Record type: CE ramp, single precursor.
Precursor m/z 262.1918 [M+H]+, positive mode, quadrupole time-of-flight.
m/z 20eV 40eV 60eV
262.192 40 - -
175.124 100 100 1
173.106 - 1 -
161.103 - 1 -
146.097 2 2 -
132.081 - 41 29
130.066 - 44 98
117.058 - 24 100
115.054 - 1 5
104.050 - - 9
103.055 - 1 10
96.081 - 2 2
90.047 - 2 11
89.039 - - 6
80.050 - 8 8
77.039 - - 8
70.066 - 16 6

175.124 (C11H15N2+) rules the low-energy spectrum, and 117.058 (C8H7N+) rules the high-energy one.
1. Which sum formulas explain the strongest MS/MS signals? 175.124 C11H15N2+, 132.081 C9H10N+, 130.066 C9H8N+, 117.058 C8H7N+, 90.047 C7H6+, 70.066 C4H8N+
2. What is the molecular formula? C15H23N3O
3. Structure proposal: CCCNC(=O)CN1CCC(c2ccncc2)CC1
